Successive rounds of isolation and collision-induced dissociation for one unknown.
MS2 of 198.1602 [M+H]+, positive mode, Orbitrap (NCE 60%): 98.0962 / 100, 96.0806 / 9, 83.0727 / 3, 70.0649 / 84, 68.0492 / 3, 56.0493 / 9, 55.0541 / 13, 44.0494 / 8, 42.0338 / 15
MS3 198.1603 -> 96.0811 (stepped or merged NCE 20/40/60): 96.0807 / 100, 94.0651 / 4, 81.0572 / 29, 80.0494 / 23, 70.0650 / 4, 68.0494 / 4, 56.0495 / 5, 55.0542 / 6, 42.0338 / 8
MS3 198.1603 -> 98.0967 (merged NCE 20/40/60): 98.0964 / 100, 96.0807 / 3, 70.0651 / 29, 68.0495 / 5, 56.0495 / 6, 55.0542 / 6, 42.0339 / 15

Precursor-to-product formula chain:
C10H20N3O+ -(C4H10N2O)-> C6H10N+
C10H20N3O+ -(C4H8N2O)-> C6H12N+
What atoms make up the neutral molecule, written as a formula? C10H19N3O. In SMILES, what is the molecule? CN1CCCC(N2CCNCC2=O)C1.
